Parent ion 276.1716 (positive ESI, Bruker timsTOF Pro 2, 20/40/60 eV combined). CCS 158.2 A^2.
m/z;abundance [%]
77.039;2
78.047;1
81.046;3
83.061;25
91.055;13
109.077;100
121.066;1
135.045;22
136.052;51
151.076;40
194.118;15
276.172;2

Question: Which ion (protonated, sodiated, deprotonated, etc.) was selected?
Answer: [M+H]+
Question: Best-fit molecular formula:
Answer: C15H21N3O2
Question: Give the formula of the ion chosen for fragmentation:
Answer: C15H22N3O2+
Question: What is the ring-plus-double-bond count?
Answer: 7
Question: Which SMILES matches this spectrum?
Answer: COc1cccc(CNC(C)c2nccn2C)c1OC
